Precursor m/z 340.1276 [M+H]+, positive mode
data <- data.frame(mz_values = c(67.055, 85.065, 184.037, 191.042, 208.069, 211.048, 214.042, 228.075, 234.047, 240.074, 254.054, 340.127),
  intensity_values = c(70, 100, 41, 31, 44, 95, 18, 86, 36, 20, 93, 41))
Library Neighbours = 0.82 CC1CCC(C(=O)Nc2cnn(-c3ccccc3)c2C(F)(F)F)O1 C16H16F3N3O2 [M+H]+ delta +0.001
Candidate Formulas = C16H16F3N3O2 (+2.5 ppm), C8H20F3N5O4S (+4.5 ppm), C11H23ClN5O3P (-7.0 ppm); 64 CHNOPSFCl formulas within 10 ppm
Formula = C16H16F3N3O2
Smiles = FC(F)(F)c1c(NC(=O)C2CCCOC2)cnn1-c1ccccc1
Instrument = Bruker timsTOF Pro 2
Collision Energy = 40 eV
Ccs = 172.8
